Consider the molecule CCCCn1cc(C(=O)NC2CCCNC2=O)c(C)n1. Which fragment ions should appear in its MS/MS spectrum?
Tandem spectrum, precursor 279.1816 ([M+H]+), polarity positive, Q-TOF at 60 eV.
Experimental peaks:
Mass:
68.013,70.065,82.029,83.061,109.040
Relative:
3,11,10,8,100
assignment:
C3H2NO+,C4H8N+,C4H4NO+,C4H7N2+,C5H5N2O+
CCS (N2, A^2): 174.5
